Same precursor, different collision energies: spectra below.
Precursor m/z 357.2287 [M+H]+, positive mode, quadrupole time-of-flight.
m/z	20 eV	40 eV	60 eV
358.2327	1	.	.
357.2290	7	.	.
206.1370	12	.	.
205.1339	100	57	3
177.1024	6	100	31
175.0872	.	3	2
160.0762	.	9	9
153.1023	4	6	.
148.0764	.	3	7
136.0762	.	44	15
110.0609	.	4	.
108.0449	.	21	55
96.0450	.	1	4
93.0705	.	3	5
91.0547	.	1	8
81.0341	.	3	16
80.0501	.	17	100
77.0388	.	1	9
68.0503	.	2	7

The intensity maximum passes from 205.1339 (C12H17N2O+) at low energy to 80.0501 (C5H6N+) at high energy.
{"fragments": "205.1339 C12H17N2O+; 177.1024 C10H13N2O+; 136.0762 C8H10NO+; 108.0449 C6H6NO+; 81.0341 C5H5O+; 80.0501 C5H6N+", "formula": "C20H28N4O2", "smiles": "CCOc1cccc(CN2CCC(Oc3ccnc(CN(C)C)c3)C2)n1"}
